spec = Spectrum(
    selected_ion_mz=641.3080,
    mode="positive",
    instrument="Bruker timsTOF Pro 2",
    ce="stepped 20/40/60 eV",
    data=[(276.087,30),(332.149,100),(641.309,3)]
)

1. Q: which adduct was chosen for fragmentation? [2M+Na]+
2. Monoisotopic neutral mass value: 309.1590
3. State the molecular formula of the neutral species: C17H19N5O
4. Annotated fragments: 276.087 C13H11N5NaO+
5. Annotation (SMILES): Cc1cnc(C(=O)Nc2nc3ccccc3n2C(C)(C)C)cn1
6. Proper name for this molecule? N-(1-tert-butyl-1H-1,3-benzodiazol-2-yl)-5-methylpyrazine-2-carboxamide
